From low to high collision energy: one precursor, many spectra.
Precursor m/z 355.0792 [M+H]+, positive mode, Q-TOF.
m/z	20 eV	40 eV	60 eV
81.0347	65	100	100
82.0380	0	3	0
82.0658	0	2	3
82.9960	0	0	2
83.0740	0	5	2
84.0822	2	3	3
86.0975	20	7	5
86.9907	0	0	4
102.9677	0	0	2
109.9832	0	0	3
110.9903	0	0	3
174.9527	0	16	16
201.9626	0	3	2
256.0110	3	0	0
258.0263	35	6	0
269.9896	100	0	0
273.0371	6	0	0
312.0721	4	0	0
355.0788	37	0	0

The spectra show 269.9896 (C10H8NO4S2+) as the strongest signal at low energy, with 81.0347 (C5H5O+) taking its place at high energy.
fragments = 269.9896 C10H8NO4S2+; 258.0263 C10H12NO3S2+; 174.9527 C5H3O3S2+; 86.0975 C5H12N+; 81.0347 C5H5O+
formula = C15H18N2O4S2
smiles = O=C(NCc1ccoc1)c1sccc1S(=O)(=O)N1CCCCC1
